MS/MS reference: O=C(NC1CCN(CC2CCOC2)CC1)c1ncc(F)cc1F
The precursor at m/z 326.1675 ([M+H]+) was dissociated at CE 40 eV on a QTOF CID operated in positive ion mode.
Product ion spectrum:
{"x": [326.168, 211.144, 211.068, 197.052, 168.139, 142.010, 141.027, 116.031, 98.097, 96.082, 83.050, 70.066],
 "I": [3.7, 4.2, 5.5, 2.7, 3.3, 5.5, 2.7, 2.7, 100.0, 3.7, 2.9, 7.9]}
